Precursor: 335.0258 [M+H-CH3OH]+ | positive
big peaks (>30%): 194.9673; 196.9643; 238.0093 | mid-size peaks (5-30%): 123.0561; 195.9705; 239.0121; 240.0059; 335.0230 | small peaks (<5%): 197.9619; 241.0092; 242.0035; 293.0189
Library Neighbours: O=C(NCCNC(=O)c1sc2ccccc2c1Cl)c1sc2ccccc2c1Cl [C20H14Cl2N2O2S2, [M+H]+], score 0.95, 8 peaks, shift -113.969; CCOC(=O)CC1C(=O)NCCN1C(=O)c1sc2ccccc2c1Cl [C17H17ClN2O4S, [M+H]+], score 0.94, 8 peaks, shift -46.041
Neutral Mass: 366.0441
Candidate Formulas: C16H15ClN2O4S (+1.7 ppm), C14H11FN4O5S (+3.6 ppm), C9H15ClF3N4O4P (-6.6 ppm), C9H7ClF4N10 (-8.9 ppm); 170 CHNOPSFCl formulas within 10 ppm
Formula: C16H15ClN2O4S
Fragments: 238.0093 C11H9ClNOS+, 194.9673 C9H4ClOS+, 123.0561 C6H7N2O+
Smiles: COC(=O)CC1C(=O)NCCN1C(=O)c1sc2ccccc2c1Cl
Name: methyl 2-[1-(3-chloro-1-benzothiophene-2-carbonyl)-3-oxopiperazin-2-yl]acetate
Instrument: Bruker timsTOF Pro 2
Collision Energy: 20 eV
Ccs: 170.8
